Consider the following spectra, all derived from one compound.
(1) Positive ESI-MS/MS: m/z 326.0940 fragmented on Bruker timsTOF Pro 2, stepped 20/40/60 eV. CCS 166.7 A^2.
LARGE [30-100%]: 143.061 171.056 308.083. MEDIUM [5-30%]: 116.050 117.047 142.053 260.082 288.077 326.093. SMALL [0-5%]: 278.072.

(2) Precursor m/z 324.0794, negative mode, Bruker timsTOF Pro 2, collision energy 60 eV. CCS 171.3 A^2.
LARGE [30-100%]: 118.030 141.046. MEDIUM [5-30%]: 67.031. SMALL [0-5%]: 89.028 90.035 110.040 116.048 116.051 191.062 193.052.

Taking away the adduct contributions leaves 325.0867 from 326.0940 as [M+H]+; 325.0867 from 324.0794 as [M-H]-.
MolecularFormula: C17H12FN3O3
Can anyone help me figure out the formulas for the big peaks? from the [M+H]+ precursor, 308.083 C17H11FN3O2+, 288.077 C17H10N3O2+, 278.072 C16H9FN3O+, 260.082 C16H10N3O+, 142.053 C9H6N2+
Name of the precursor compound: 4-fluoro-3-[3-(1H-pyrazol-1-yl)benzamido]benzoic acid
Which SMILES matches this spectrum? O=C(O)c1ccc(F)c(NC(=O)c2cccc(-n3cccn3)c2)c1
